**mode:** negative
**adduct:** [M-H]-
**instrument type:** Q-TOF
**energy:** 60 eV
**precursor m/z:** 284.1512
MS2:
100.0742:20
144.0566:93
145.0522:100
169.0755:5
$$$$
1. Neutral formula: C15H19N5O
2. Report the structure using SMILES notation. CC(C)C(=O)N1CCC(Nc2ccc3nccnc3n2)C1
